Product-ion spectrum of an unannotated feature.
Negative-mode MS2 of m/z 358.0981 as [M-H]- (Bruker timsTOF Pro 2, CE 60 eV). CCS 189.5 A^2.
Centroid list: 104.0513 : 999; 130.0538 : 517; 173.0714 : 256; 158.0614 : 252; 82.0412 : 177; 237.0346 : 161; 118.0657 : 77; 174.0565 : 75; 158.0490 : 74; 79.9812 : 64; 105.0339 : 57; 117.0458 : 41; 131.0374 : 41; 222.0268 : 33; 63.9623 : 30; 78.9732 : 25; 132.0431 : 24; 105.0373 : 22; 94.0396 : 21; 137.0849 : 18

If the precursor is [M-H]-, then M = 358.0981 + 1.0073 = 359.1054 Da.
Only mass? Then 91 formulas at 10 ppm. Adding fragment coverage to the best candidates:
C16H17N5O3S +0.5 ppm, 100%
C14H19FN3O5P +2.1 ppm, 99%
C13H18FN5O4S -2.7 ppm, 100%
C10H18N9O2PS +3.3 ppm, 100%
C14H22N3O4PS -4.1 ppm, 100%
Parsimony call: C16H17N5O3S (+0.5 ppm, RDBE 11) beats C13H18FN5O4S, which covers the fragments equally but needs more heteroatom kinds.
Given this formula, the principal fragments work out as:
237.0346 C10H9N2O3S-, loss of C6H7N3
158.0614 C10H8NO-, loss of C6H8N4O2S
118.0657 C8H8N-, loss of C8H8N4O3S
82.0412 C3H4N3-, loss of C13H12N2O3S
79.9812 H2NO2S-, loss of C16H14N4O
Substructure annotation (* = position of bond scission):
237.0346 *NS(=O)(=O)c1ccc(-c2coc(C)n2)cc1
158.0614 *c1ccc(-c2coc(C)n2)cc1
79.9812 *NS(*)(=O)=O
In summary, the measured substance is C1C(NS(=O)(=O)c2ccc(-c3coc(C)n3)cc2)CCc2ncnn21, of composition C16H17N5O3S.
